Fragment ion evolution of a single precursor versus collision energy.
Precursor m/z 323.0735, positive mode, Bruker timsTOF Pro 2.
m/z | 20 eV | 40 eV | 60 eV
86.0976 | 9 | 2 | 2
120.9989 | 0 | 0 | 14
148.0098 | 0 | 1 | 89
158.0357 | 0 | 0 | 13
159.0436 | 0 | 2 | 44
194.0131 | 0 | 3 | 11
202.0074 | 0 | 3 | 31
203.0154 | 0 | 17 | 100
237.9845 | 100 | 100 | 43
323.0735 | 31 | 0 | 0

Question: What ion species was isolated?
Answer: [M+H]+
Question: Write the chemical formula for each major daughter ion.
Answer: 237.9845 C9H5ClN3OS+, 202.0074 C9H4N3OS+, 158.0357 C8H4N3O+
Question: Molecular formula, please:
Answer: C14H15ClN4OS
Question: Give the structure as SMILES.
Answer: O=C(Nc1cnc(-c2ccc(Cl)s2)nc1)N1CCCCC1
